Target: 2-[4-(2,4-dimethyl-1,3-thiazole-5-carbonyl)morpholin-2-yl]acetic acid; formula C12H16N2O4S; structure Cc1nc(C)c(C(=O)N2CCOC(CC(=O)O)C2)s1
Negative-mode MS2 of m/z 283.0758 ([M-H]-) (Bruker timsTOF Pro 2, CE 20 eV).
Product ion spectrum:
# m/e  rel_int
112.022  70
156.012  100
182.062  10
199.055  7
283.074  26
Collision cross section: 174.3
